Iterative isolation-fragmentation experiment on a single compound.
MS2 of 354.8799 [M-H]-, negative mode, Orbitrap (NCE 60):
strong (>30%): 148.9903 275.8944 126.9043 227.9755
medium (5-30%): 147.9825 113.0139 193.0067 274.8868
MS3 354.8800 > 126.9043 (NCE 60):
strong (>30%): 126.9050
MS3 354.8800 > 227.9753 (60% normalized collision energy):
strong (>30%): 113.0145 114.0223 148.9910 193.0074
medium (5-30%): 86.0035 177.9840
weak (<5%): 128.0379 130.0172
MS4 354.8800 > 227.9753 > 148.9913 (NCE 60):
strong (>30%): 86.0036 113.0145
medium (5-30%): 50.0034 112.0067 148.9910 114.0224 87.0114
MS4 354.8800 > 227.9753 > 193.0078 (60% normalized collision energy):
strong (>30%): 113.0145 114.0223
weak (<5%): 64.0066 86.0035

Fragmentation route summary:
C8H5ClIN2O2S- -(C8H5ClN2O2S)-> I-
C8H5ClIN2O2S- -(I)-> C8H5ClN2O2S- -(CH3O2S)-> C7H2ClN2-
C8H5ClIN2O2S- -(I)-> C8H5ClN2O2S- -(Cl)-> C8H5N2O2S-
Neutral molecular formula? C8H6ClIN2O2S. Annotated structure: CS(=O)(=O)c1nc2cc(I)c(Cl)cc2[nH]1.
